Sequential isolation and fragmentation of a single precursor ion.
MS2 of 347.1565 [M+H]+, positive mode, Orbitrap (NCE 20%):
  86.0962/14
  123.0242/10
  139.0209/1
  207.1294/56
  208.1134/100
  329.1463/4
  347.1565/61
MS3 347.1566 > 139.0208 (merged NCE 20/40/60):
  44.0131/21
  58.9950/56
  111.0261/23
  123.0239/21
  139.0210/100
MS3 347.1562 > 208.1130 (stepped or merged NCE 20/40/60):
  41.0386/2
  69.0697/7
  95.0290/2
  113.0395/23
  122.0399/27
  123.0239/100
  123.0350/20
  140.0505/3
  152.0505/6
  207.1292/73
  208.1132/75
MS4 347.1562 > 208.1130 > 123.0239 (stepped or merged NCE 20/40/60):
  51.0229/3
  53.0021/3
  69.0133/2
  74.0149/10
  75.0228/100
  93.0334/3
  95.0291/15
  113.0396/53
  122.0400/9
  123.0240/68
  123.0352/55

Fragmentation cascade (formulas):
C19H21F2N2O2+ -(C7H6FNO)-> C12H15FNO+ -(C5H11N)-> C7H4FO+
1. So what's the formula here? C19H20F2N2O2
2. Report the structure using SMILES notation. c1ccc(C(=O)NCC(C)(C)CNC(=O)c2cccc(F)c2)cc1F
